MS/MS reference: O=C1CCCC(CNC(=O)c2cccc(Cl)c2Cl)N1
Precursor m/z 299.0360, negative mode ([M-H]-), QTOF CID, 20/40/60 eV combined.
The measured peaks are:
125.072 5 C6H9N2O-
144.961 45 C6H3Cl2-
153.067 100 C7H9N2O2-
299.037 84 C13H13Cl2N2O2-
